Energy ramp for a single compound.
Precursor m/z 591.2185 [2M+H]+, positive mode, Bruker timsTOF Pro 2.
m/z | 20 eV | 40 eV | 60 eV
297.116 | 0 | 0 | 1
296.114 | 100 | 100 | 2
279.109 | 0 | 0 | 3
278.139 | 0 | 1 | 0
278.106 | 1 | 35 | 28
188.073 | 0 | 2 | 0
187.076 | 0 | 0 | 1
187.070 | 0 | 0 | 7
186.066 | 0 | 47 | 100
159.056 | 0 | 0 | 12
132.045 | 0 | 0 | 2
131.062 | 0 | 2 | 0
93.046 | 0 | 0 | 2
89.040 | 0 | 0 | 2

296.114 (C15H14N5O2+) dominates at low energy and 186.066 (C10H8N3O+) at high energy.
Exercise: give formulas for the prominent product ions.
296.114 C15H14N5O2+, 278.106 C15H12N5O+, 186.066 C10H8N3O+
So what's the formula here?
C15H13N5O2
In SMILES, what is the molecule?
n1cnn(-c2ccc(C(=O)Nc3cnccc3O)cc2C)c1
